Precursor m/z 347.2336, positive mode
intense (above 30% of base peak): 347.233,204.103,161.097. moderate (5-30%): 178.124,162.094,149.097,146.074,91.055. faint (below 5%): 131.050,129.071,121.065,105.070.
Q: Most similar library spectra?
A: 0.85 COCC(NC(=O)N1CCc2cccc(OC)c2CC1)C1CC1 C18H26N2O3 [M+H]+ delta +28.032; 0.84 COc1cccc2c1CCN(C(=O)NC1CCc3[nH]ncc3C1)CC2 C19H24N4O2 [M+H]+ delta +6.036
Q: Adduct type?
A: [M+H]+
Q: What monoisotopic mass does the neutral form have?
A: 346.2256
Q: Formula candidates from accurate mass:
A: C20H30N2O3 (+2.0 ppm), C10H28F2N8O3 (+3.1 ppm), C14H31N6O2P (+4.9 ppm), C13H27FN8O2 (+6.4 ppm), C17H34N2O3S (-7.8 ppm); 20 CHNOPSFCl formulas within 10 ppm
Q: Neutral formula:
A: C20H30N2O3
Q: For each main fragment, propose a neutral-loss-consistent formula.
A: 204.103 C12H14NO2+; 178.124 C11H16NO+; 162.094 C10H12NO+; 161.097 C11H13O+; 149.097 C10H13O+; 146.074 C10H10O+; 131.050 C9H7O+; 91.055 C7H7+
Q: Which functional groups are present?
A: methoxy; urea; benzene ring
Q: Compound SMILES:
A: COc1cccc2c1CCN(C(=O)NCCC1CCOC(C)C1)CC2
Q: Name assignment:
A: 6-methoxy-N-[2-(2-methyloxan-4-yl)ethyl]-2,3,4,5-tetrahydro-1H-3-benzazepine-3-carboxamide
Q: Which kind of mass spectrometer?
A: Bruker timsTOF Pro 2
Q: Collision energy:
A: 20/40/60 eV combined
Q: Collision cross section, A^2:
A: 179.1
